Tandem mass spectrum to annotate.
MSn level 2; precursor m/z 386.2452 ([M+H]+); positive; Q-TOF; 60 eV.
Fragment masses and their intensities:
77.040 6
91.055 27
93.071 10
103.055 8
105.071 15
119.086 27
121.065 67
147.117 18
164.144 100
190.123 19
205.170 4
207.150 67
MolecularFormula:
C22H31N3O3
Candidate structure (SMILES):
CC(=O)NC1(CNC(=O)NCCc2ccc(O)cc2)C2CC3CC(C2)CC1C3
